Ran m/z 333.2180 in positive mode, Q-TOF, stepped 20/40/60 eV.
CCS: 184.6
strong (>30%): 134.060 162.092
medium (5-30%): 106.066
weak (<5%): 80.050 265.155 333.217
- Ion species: [M+H]+
- Predicted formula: C19H28N2O3
- Structure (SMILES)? CCC(OC1CCCC1)C(=O)NC1CCCOC1c1ccncc1
